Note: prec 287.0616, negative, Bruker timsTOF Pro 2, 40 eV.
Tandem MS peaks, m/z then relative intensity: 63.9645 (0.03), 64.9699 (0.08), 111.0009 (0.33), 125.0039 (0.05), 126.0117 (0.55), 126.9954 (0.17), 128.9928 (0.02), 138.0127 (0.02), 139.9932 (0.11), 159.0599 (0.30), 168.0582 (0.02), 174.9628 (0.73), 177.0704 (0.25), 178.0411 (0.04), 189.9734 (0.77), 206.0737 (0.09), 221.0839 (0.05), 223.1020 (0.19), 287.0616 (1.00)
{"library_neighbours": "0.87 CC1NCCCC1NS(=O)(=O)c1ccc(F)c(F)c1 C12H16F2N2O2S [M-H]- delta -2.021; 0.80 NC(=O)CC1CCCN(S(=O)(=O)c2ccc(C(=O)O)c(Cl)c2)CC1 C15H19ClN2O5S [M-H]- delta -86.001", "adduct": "[M-H]-", "formula": "C12H17ClN2O2S", "name": "N-[(1R,2R)-2-aminocyclohexyl]-4-chlorobenzene-1-sulfonamide", "smiles": "O=S(=O)(NC1CCCCC1N)c1ccc(Cl)cc1"}
